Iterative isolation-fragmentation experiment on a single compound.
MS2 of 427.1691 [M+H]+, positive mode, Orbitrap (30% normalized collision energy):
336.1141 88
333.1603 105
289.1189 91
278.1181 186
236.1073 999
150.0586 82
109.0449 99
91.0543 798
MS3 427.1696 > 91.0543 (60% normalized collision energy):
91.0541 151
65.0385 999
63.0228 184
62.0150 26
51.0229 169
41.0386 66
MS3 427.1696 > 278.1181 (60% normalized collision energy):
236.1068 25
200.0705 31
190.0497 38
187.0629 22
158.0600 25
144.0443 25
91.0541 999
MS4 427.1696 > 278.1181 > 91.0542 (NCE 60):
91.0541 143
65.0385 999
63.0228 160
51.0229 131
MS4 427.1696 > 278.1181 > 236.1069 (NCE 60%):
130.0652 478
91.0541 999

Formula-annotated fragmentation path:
C23H27N2O4S+ -(C16H20N2O4S)-> C7H7+
C23H27N2O4S+ -(C5H11NO2S)-> C18H16NO2+ -(C11H9NO2)-> C7H7+
C23H27N2O4S+ -(C5H11NO2S)-> C18H16NO2+ -(C2H2O)-> C16H14NO+
Q: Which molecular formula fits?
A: C23H26N2O4S
Q: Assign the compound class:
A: Organic acids and derivatives > Carboxylic acids and derivatives > Amino acids, peptides, and analogues
Q: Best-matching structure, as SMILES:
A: CSCCC(NC(=O)CCn1ccc2ccc(OCc3ccccc3)cc21)C(=O)O
